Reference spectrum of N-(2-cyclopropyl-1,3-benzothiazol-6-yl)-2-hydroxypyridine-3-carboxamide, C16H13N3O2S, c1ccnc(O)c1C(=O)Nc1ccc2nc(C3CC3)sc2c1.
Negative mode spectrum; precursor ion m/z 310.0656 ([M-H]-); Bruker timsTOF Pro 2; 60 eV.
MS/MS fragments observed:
92.0138 (11) = C5H2NO-;
94.0294 (60) = C5H4NO-;
115.0296 (11);
117.0459 (14);
120.9988 (73);
123.0145 (22);
148.0100 (68) = C7H4N2S-;
149.0182 (10) = C7H5N2S-;
155.0621 (9);
162.0260 (18) = C8H6N2S-;
188.0409 (40) = C10H8N2S-;
189.0491 (100) = C10H9N2S-
